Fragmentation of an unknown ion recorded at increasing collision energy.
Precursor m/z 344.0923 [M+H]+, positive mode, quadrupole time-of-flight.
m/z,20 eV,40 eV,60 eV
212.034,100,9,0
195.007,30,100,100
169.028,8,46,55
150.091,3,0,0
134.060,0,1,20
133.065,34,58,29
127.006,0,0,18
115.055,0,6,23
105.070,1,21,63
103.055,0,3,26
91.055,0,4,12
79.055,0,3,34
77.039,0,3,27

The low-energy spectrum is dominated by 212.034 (C7H7ClN5O+), the high-energy spectrum by 195.007 (C7H4ClN4O+).
{"formula": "C16H14ClN5O2", "smiles": "O=C(Nc1nc2ccc(Cl)cn2n1)NC1c2ccccc2CC1O", "name": "1-{6-chloro-[1,2,4]triazolo[1,5-a]pyridin-2-yl}-3-[(1S,2R)-2-hydroxy-2,3-dihydro-1H-inden-1-yl]urea"}
